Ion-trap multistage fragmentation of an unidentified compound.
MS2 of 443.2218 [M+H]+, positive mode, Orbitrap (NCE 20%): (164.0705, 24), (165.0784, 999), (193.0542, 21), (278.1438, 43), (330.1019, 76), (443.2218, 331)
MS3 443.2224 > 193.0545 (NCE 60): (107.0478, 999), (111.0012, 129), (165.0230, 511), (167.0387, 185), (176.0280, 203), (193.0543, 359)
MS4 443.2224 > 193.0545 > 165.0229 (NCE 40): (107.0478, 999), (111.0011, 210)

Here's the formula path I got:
C22H31N6O2S+ -(C14H22N2O2)-> C8H9N4S+ -(C2H4)-> C6H5N4S+
What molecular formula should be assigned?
C22H30N6O2S
SMILES:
CN(C)c1cc2c(cc1Sc1nc3c(N)nccc3n1CCNCC(C)(C)C)OCO2
